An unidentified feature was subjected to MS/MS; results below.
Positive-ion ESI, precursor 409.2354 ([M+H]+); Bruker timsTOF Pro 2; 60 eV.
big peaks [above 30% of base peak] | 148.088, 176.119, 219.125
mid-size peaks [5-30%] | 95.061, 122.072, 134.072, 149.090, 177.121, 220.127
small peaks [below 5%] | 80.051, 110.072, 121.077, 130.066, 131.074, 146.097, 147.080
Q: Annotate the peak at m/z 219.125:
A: C11H15N4O+
Q: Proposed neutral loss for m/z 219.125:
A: C11H14N2O
Q: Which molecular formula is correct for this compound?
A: C22H28N6O2
Q: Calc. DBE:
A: 12
Q: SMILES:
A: Cc1ccc(N2CCCC(NC(=O)C(=O)N3CCC(c4ccncc4)CC3)C2)nn1
